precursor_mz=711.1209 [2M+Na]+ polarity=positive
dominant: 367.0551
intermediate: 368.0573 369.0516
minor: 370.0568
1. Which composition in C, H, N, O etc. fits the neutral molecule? C17H16N2O2S2
2. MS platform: Bruker timsTOF Pro 2
3. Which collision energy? 20 eV
4. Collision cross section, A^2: 258.8
